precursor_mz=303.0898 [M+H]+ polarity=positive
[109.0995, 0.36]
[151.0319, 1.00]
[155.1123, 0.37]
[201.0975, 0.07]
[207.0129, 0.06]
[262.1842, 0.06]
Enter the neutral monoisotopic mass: 302.0822. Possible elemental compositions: C16H15ClN2O2 (+1.1 ppm), C13H19Cl2F3 (+3.1 ppm), C9H14N6O4S (+9.3 ppm), C11H12F6N2O (-9.5 ppm), C7H16F2N6OS2 (+10.0 ppm); 56 CHNOPSFCl formulas within 10 ppm. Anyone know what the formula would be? C16H15ClN2O2. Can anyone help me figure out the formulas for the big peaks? 151.0319 C9H8Cl+. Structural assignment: N(C(=O)c1ncoc1C1CC1)C1CCc2cc(Cl)ccc21. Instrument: Bruker timsTOF Pro 2. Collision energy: 20 eV. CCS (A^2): 247.6.
